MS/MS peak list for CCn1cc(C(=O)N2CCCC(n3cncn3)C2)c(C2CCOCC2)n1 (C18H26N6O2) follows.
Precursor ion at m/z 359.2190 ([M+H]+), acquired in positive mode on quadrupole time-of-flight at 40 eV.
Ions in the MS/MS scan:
m/z;Height
133.0767;21
135.0924;11
151.1237;23
161.1081;100
163.0874;39
179.1188;46
189.1033;15
207.1137;42
Ion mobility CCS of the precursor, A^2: 179.7
